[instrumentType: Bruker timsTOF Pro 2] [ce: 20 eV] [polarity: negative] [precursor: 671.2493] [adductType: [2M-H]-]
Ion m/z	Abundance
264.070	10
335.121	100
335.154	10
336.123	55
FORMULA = C17H18F2N2O3
FRAGMENTS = 335.121 C17H17F2N2O3-
